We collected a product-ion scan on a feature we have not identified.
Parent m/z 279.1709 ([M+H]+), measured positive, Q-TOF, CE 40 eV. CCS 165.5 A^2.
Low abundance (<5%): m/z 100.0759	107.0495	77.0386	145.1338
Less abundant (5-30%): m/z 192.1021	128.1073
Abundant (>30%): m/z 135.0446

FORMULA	C15H22N2O3
SMILES	Cc1ccc(C(=O)NCCCN2CCOCC2)c(O)c1
